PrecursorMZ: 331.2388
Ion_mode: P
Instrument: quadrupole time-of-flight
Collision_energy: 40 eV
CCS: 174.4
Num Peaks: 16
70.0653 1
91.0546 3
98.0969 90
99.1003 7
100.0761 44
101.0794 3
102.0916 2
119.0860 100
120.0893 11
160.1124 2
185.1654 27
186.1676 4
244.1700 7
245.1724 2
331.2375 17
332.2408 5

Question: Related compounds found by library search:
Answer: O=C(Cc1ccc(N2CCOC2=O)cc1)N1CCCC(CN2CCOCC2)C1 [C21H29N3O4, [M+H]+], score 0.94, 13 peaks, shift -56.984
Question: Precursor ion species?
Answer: [M+H]+
Question: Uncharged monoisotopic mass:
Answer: 330.2307
Question: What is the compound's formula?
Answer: C20H30N2O2
Question: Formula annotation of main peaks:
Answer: 244.1700 C16H22NO+; 185.1654 C10H21N2O+; 119.0860 C9H11+; 100.0761 C5H10NO+; 98.0969 C6H12N+; 91.0546 C7H7+
Question: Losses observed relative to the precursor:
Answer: C4H9NO (morpholine) to 244.1700
Question: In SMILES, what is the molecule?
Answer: C(=O)(Cc1cc(C)ccc1C)N1CCCC(CN2CCOCC2)C1
Question: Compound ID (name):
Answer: 2-(2,5-dimethylphenyl)-1-{3-[(morpholin-4-yl)methyl]piperidin-1-yl}ethan-1-one
